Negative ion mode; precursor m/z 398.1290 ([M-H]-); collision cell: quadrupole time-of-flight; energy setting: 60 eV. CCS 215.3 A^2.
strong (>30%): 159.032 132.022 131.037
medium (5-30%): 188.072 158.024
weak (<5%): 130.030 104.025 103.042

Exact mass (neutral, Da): 399.1365
Ion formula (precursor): C19H20N5O3S-
Suggest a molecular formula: C19H21N5O3S
In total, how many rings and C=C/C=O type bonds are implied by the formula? 12
Q: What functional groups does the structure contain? amide, benzene ring
Candidate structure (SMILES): CCOc1ccc(-n2ccc(=O)c(C(=O)Nc3nnc(CC(C)C)s3)n2)cc1
